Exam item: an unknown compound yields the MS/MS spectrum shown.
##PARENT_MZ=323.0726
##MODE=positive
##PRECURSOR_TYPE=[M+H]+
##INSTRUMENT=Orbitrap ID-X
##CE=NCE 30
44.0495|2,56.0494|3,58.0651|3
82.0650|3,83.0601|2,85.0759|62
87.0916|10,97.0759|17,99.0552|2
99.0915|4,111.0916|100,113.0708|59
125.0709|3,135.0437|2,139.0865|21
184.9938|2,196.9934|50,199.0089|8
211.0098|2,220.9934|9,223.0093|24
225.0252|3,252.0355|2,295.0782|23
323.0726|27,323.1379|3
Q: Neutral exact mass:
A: 322.0655
Q: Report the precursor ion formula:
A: C14H16ClN4OS+
Q: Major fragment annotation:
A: 295.0782 C13H16ClN4S+; 223.0093 C10H8ClN2S+; 196.9934 C8H6ClN2S+; 139.0865 C7H11N2O+; 113.0708 C5H9N2O+; 111.0916 C6H11N2+; 97.0759 C5H9N2+; 85.0759 C4H9N2+
Q: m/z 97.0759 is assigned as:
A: C5H9N2+
Q: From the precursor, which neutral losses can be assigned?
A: CO (carbon monoxide) to 295.0782
Q: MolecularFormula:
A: C14H15ClN4OS
Q: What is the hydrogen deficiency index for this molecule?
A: 9
Q: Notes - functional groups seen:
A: lactam, tertiary amine, aniline nitrogen, benzene ring, piperazine, thiazole, aryl chloride
Q: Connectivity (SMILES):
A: N1(C2CN(c3nc4c(Cl)cccc4s3)C2)CCNC(=O)C1
